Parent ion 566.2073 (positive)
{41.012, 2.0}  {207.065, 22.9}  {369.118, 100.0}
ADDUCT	[M+NH4]+
CANDIDATE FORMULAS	C23H32O15 (-1.2 ppm), C21H31ClF5N4O3P (-1.4 ppm), C29H24N8O2S (-1.5 ppm), C21H32ClF3N2O9 (-2.5 ppm), C15H33FN2O18 (+4.1 ppm); 302 CHNOPSFCl formulas within 5 ppm
FORMULA	C23H32O15
FRAGMENTS	369.118 C17H21O9+, 207.065 C11H11O4+
CLASS	Cinnamic acids and derivatives / Hydroxycinnamic acids and derivatives
SMILES	COc1cc(C=CC(=O)OC2C(O)C(CO)OC2(CO)OC2OC(CO)C(O)C(O)C2O)cc(OC)c1O
NAME	Sibiricose A6
MAIN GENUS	Polygala
INSTRUMENT	Orbitrap ID-X
COLLISION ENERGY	NCE 15%
